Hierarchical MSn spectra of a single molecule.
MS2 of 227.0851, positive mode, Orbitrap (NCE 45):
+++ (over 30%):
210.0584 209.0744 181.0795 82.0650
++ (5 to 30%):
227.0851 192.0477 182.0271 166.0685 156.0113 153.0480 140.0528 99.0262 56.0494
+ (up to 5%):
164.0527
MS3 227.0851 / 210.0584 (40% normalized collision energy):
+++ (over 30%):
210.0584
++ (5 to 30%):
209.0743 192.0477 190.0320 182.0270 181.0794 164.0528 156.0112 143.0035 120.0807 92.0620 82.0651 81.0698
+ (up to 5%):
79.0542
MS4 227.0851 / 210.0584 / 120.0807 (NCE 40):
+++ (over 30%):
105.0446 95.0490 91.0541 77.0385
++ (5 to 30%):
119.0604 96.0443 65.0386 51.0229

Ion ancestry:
C10H15N2O2S+, minus H3N gives C10H12NO2S+
1. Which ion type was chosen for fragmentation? [M+H]+
2. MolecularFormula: C10H14N2O2S
3. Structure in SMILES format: O=C(O)c1csc(CC2CCNCC2)n1
